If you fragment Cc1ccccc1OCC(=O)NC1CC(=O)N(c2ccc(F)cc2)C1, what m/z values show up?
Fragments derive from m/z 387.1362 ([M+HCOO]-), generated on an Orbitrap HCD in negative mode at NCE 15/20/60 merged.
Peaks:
341.1305 999
107.0496 524 C7H7O-
106.0656 503 C7H8N-
164.0715 450 C9H10NO2-
44.9978 113
176.0513 44 C10H7FNO-
241.1136 34 C15H14FN2-
